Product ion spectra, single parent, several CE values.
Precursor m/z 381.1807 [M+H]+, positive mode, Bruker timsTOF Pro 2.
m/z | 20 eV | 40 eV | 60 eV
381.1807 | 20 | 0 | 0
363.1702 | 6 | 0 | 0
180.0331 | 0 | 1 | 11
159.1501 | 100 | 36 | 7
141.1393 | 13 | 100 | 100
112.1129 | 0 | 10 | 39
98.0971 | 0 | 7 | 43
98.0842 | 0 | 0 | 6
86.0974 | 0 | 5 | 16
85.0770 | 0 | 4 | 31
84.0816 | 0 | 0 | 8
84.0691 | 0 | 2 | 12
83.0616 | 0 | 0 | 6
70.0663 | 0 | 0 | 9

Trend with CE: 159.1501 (C8H19N2O+) dominant early, 141.1393 (C8H17N2+) dominant late.
Q: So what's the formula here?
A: C17H25ClN6O2
Q: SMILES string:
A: CC(C)(O)CN1CCN(C(=O)NCCc2cnc3c(Cl)cnn3c2)CC1
Q: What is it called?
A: N-(2-{3-chloropyrazolo[1,5-a]pyrimidin-6-yl}ethyl)-4-(2-hydroxy-2-methylpropyl)piperazine-1-carboxamide
